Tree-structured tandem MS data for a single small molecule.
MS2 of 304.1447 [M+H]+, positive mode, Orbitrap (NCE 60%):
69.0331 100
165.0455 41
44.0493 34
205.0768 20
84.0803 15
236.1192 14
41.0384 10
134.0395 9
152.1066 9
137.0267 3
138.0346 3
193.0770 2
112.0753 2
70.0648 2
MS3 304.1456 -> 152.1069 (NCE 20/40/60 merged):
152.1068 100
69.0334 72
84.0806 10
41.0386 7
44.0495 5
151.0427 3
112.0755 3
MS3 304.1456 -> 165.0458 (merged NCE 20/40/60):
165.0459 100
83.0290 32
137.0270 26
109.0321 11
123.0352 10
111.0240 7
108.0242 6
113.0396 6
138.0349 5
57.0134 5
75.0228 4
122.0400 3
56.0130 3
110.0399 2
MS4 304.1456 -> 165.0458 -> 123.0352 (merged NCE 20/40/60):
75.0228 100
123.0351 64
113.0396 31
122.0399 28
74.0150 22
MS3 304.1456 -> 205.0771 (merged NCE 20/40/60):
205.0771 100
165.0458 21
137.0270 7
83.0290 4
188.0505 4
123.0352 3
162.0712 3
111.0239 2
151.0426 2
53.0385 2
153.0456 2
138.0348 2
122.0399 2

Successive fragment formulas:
C16H19FN3O2+ -(C7H5FN2O)-> C9H14NO+
C16H19FN3O2+ -(C8H13NO)-> C8H6FN2O+ -(C2H2O)-> C6H4FN2+
C16H19FN3O2+ -(C5H9NO)-> C11H10FN2O+
{"formula": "C16H18FN3O2", "smiles": "C(=O)(C1CC1)N(C)CC1CN(c2nc3ccc(F)cc3o2)C1", "name": "N-{[1-(6-fluoro-1,3-benzoxazol-2-yl)azetidin-3-yl]methyl}-N-methylcyclopropanecarboxamide"}
